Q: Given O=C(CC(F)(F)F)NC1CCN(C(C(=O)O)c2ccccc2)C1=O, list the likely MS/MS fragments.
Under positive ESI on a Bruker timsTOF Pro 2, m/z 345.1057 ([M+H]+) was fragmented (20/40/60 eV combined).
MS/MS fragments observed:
77.0383 = 47; 79.0540 = 127; 91.0543 = 633; 106.0657 = 25; 107.0495 = 68; 118.0655 = 370; 135.0442 = 64; 144.0812 = 25; 146.0971 = 59; 168.0637 = 105; 211.0687 = 24; 271.1055 = 165; 299.1010 = 999; 345.1068 = 39
CCS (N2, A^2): 173.3
